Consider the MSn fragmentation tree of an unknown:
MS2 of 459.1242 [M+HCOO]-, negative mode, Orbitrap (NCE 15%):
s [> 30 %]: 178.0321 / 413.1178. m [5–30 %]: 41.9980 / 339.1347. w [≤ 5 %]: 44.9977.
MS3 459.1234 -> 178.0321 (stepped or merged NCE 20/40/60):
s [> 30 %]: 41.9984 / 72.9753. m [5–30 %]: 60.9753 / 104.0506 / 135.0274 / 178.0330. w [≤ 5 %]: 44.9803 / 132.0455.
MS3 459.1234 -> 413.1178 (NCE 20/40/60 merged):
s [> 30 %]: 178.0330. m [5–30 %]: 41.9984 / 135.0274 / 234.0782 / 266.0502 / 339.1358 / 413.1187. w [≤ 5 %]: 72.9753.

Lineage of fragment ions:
C23H19N6O3S- -(C14H11N5O2)-> C9H8NOS-
C23H19N6O3S- -(CH2O2)-> C22H17N6OS-
- Predicted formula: C22H18N6OS
- So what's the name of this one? N-BENZYL-2-[(9-PHENYLPYRAZOLO[1,5-A][1,2,4]TRIAZOLO[3,4-C]PYRAZIN-3-YL)SULFANYL]ACETAMIDE
- Predicted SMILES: O=C(CSc1nnc2c3cc(-c4ccccc4)nn3ccn12)NCc1ccccc1
